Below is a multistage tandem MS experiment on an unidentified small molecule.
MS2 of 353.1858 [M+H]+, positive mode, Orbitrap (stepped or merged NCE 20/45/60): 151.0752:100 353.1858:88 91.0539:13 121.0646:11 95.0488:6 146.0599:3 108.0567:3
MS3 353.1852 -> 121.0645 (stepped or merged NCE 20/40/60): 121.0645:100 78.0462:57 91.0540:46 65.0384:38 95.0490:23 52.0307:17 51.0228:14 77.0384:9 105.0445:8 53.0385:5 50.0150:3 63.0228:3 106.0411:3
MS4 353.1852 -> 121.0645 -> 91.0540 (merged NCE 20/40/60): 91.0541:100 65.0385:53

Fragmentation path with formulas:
C21H25N2O3+ -(C13H16N2O2)-> C8H9O+ -(CH2O)-> C7H7+
1. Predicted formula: C21H24N2O3
2. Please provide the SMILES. COc1cc(CN2CCCC(c3nc4ccccc4o3)C2)cc(OC)c1
